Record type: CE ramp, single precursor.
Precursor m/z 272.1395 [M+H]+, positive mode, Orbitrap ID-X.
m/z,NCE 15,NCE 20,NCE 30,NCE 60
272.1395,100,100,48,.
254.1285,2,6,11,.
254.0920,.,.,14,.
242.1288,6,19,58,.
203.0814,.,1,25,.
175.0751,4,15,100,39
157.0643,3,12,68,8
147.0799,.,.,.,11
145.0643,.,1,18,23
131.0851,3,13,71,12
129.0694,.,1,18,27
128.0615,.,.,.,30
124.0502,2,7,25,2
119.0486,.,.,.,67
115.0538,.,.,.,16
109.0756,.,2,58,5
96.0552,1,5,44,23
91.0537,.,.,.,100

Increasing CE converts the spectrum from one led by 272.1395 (C15H18N3O2+) to one led by 91.0537 (C7H7+).
formula: C15H17N3O2
smiles: c1cc(C(=O)Nc2cnn(C)c2)cc(C2CCOC2)c1
